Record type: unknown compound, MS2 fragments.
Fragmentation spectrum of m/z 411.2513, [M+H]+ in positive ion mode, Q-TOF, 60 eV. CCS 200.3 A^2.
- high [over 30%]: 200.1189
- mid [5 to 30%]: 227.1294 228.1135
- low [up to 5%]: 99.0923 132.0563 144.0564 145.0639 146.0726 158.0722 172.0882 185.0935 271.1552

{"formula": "C22H30N6O2", "smiles": "Cc1cc(C(=O)N2CCN(CC(=O)NC3CC3)CC2)c2nc3n(c2n1)CCCCC3"}
